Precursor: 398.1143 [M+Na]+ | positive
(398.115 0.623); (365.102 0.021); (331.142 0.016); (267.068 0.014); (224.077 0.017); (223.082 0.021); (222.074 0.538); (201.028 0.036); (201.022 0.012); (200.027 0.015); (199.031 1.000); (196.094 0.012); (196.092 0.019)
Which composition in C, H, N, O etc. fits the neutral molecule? C18H21N3O4S
IHD? 10
What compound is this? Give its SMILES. COC(=O)CC1(NC(=O)Nc2ncc(-c3ccccc3)s2)CCOCC1
MS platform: Bruker timsTOF Pro 2
CE: 20 eV
Collision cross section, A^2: 193.9
